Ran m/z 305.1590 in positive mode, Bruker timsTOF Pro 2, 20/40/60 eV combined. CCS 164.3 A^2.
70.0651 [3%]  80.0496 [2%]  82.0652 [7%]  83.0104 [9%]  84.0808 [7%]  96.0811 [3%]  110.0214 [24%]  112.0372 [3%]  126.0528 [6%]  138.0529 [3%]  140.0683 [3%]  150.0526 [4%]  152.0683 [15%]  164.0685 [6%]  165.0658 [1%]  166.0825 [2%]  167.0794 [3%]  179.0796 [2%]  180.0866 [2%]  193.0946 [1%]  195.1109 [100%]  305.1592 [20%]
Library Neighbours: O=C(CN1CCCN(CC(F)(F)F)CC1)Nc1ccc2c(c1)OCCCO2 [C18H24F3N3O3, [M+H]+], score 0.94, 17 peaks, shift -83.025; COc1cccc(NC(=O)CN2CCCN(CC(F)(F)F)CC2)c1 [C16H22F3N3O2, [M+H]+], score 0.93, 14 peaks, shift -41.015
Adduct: [M+H]+
Neutral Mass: 304.1511
Formula: C13H19F3N4O
Groups: tertiary amine, trifluoromethyl
Smiles: FC(F)(F)CN1CCCN(Cc2noc(C3CC3)n2)CC1
